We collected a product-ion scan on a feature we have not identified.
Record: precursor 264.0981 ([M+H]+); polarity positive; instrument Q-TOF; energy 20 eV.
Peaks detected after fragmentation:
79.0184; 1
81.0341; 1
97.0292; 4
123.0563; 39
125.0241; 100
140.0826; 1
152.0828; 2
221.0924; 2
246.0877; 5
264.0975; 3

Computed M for [M+H]+: 264.0981 - 1.0073 = 263.0908
Formula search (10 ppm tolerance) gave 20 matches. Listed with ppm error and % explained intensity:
C12H13N3O4 +0.8 ppm, 100%
C9H14FN3O5 -3.5 ppm, 100%
C7H14ClN7O2 +4.1 ppm, 100%
C10H18NO5P -5.5 ppm, 100%
Coverage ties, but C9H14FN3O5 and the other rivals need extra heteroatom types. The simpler C12H13N3O4 is right (+0.8 ppm; RDBE 8).
Explaining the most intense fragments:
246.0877 C12H12N3O3+, loss of water (H2O)
125.0241 C6H5O3+, loss of C6H9N3O
123.0563 C6H7N2O+, loss of C6H7NO3
97.0292 C5H5O2+, loss of C7H9N3O2
Explained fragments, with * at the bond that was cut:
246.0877 *C(=O)c1ccc(CNC(=O)c2cc(C)n(C)n2)o1
125.0241 *Cc1ccc(C(=O)O)o1
123.0563 *C(=O)c1cc(C)n(C)n1
97.0292 *C(=O)c1ccc(*)o1
Everything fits Cc1cc(C(=O)NCc2ccc(C(=O)O)o2)nn1C, a C12H13N3O4 molecule.
